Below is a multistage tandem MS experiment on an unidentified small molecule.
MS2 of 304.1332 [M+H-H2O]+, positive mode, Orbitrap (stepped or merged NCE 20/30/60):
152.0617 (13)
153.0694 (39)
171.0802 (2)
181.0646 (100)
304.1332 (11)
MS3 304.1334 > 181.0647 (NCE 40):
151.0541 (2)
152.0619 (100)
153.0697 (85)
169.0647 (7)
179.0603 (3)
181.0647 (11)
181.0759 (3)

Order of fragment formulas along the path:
C20H18NO2+ -(C7H9NO)-> C13H9O+
1. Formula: C20H19NO3
2. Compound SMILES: CC(O)(CNC(=O)c1ccc(-c2ccccc2)cc1)c1ccco1
